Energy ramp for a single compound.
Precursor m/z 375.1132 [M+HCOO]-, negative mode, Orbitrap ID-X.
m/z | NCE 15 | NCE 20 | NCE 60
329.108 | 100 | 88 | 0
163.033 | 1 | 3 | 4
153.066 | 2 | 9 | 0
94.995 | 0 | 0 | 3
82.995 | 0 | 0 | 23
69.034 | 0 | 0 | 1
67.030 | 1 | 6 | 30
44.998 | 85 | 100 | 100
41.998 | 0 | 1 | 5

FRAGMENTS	329.108 C16H17N4O2S-, 82.995 C4H3S-, 67.030 C3H3N2-
FORMULA	C16H18N4O2S
SMILES	Cc1noc(C)c1CC(=O)NCC(c1cccs1)n1cccn1
